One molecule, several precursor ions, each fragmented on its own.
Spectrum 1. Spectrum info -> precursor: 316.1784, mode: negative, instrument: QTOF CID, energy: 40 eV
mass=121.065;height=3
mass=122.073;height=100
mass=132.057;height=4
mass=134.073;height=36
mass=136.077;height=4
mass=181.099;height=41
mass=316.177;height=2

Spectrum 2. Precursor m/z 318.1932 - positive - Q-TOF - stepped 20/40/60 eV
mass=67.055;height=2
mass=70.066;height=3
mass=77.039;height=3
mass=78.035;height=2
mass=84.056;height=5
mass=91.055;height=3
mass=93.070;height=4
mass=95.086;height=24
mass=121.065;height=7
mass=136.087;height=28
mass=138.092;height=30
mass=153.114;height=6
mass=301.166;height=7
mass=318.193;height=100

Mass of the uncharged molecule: 317.1857 from 316.1784 as [M-H]-, 317.1859 from 318.1932 as [M+H]+.
Deduce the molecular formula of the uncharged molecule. C16H23N5O2. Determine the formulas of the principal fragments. from the [M-H]- precursor, 181.099 C9H13N2O2-; 136.077 C8H10NO-; 134.073 C7H8N3-; 132.057 C7H6N3-; 122.073 C6H8N3-. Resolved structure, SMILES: Cc1nc(C2CCCN2C(=O)C23CCCCC2NC(=O)C3)n[nH]1.
